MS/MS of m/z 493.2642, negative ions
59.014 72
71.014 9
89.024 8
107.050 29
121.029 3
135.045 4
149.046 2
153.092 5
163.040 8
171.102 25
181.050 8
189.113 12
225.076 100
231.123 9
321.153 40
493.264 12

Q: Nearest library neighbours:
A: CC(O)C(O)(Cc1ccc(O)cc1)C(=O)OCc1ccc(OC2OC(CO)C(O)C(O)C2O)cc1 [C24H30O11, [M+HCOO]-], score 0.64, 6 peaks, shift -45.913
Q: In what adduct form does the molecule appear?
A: [M-H]-
Q: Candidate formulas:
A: C19H40FN8O2PS (-0.4 ppm), C23H42O11 (-2.5 ppm), C19H37F2N8O3P (+4.1 ppm); 83 CHNOPSFCl formulas within 5 ppm
Q: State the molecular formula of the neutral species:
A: C23H42O11
Q: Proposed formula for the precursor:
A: C23H41O11-
Q: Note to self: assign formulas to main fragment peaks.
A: 321.153 C14H25O8-; 225.076 C11H13O5-; 59.014 C2H3O2-
Q: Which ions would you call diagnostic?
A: 59.014 = acetate or sugar cross-ring ion
Q: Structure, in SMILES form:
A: CCC(C)C(CC(O)CC(=O)O)OC(=O)CC(O)CC(OC1OC(CO)C(O)C1O)C(C)CC
Q: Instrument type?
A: Orbitrap ID-X
Q: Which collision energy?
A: NCE 20/30/60 merged
